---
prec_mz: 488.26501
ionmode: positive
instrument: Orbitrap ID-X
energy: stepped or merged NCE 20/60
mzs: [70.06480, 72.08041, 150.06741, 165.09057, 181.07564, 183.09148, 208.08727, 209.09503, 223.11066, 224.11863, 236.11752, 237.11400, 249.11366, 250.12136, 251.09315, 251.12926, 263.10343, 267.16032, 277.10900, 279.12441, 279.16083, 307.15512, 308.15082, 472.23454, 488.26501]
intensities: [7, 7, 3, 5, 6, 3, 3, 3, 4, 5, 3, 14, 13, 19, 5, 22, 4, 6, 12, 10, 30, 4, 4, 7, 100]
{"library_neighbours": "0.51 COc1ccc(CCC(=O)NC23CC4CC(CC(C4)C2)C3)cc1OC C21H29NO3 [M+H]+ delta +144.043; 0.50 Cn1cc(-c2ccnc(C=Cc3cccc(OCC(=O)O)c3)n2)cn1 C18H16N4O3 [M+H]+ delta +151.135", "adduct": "[M+H]+", "candidate_formulas": "C22H40F3NO5S (-0.4 ppm), C28H33N5O3 (-1.2 ppm), C19H40F2N5O3PS (+4.1 ppm), C22H46ClNO4S2 (+4.2 ppm); 68 CHNOPSFCl formulas within 5 ppm", "formula": "C28H33N5O3", "fragments": "279.16083 C17H19N4+; 279.12441 C16H15N4O+; 277.10900 C16H13N4O+; 251.12926 C15H15N4+; 249.11366 C15H13N4+; 237.11400 C14H13N4+; 72.08041 C4H10N+; 70.06480 C4H8N+", "smiles": "CCN(CC)c1ncnc2c(-c3ccccc3)cn(CC(=O)NCCc3ccc(OC)c(OC)c3)c12"}
